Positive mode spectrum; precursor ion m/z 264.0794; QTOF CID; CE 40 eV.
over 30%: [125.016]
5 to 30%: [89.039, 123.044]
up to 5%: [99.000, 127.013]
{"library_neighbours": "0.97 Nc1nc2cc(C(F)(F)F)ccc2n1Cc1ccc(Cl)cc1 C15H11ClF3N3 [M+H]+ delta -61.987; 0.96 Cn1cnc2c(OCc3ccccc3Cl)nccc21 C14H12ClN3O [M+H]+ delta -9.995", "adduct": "[M+H]+", "formula": "C14H14ClNO2", "precursor_ion": "C14H15ClNO2+", "diagnostic_ions": "125.016 = chlorobenzyl", "smiles": "Cc1cc(C)c(C(=O)NCc2ccc(Cl)cc2)o1"}
